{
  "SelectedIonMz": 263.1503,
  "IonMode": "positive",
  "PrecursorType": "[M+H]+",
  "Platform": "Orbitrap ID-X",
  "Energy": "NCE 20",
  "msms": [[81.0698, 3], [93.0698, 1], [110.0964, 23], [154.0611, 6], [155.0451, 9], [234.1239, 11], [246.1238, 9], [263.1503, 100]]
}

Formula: C13H18N4O2
Smiles: Cn1cc(C(=O)NC2CCNC23CCC3)ncc1=O
